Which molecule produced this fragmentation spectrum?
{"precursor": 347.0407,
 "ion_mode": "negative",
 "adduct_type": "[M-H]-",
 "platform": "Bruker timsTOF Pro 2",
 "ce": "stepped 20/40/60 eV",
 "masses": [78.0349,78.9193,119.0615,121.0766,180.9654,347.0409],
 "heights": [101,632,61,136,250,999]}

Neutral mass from [M-H]-: 347.0407 + 1.0073 = 348.0480 Da.
The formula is C16H17BrN2O2 (+1.8 ppm, RDBE 9).
Fragment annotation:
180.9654 C8H6Br-, loss of C8H10N2O2
121.0766 C7H9N2-, loss of C9H7BrO2
119.0615 C7H7N2-, loss of C9H9BrO2
78.9193 Br-, loss of C16H16N2O2; bromide
78.0349 C5H4N-, loss of C11H12BrNO2
The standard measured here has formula C16H17BrN2O2 and structure CN(CCc1ccc(Br)cc1)Cc1ncccc1C(=O)O.
